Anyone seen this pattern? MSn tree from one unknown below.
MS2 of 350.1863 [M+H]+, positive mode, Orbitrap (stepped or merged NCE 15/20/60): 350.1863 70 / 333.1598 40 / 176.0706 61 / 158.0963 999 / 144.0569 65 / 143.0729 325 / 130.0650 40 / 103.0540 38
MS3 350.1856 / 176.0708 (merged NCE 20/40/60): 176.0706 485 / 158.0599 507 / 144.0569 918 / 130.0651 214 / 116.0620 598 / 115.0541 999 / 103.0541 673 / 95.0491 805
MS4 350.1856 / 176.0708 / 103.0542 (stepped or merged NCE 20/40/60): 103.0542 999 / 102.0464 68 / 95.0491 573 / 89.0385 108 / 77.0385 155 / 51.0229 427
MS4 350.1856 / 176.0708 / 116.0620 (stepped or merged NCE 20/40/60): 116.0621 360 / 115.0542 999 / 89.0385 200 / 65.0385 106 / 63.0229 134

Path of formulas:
C21H24N3O2+, minus C11H14N2 gives C10H10NO2+, minus C2H3NO2 gives C8H7+
C21H24N3O2+, minus C11H14N2 gives C10H10NO2+, minus CH2NO2 gives C9H8+
{"formula": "C21H23N3O2", "class": "Tryptamines and derivatives", "smiles": "Cc1[nH]c2ccccc2c1CCNCc1ccc(C=CC(=O)NO)cc1", "name": "Panobinostat"}
